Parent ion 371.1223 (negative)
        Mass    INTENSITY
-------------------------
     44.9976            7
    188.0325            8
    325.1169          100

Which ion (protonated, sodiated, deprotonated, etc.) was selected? [M+HCOO]-. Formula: C16H17F3N2O2. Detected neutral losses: CH2O2 (formic acid from the adduct) to 325.1169. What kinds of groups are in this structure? amide; alcohol; benzene ring; trifluoromethyl. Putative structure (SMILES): Cn1cccc1C(O)CCNC(=O)c1cccc(C(F)(F)F)c1. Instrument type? Orbitrap ID-X. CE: NCE 20.
